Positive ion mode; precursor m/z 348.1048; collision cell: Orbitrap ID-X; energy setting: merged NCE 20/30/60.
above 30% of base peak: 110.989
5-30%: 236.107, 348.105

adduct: [M+H-H2O]+
candidate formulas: C10H19ClF3N5O4 (+0.9 ppm), C21H19NO3S (-1.3 ppm), C14H16FN7O2S (+2.9 ppm), C15H24ClNO5S (+4.7 ppm), C9H22F2N5O4PS (-4.7 ppm); 50 CHNOPSFCl formulas within 5 ppm
formula: C21H19NO3S
groups: amide, ketone, benzene ring, thiophene
smiles: Cc1ccc(C(=O)COc2cccc(NC(=O)c3cccs3)c2)cc1C
